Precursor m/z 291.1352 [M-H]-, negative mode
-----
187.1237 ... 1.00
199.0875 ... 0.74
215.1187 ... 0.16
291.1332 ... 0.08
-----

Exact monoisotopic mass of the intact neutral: 292.1423. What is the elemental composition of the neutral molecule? C15H20N2O4. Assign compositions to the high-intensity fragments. 215.1187 C13H15N2O-; 199.0875 C12H11N2O-; 187.1237 C12H15N2-. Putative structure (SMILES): CCc1cccnc1C(=O)N1CCCC1(COC)C(=O)O. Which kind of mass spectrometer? Bruker timsTOF Pro 2. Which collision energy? 20 eV. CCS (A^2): 242.6.
